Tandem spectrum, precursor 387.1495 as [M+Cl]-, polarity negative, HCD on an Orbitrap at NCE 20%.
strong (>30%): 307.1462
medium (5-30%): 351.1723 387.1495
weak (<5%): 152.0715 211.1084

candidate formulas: C18H31ClF2S (-0.6 ppm), C18H25FN2O4 (+0.7 ppm), C15H26F2N2O5 (-2.5 ppm), C12H26FN6O3P (+3.7 ppm), C19H26F2N2S (+4.6 ppm); 23 CHNOPSFCl formulas within 5 ppm
formula: C18H25FN2O4
smiles: c1ccc(C(O)CNC(=O)C(NC(=O)C2CCCC2)C(C)O)c(F)c1
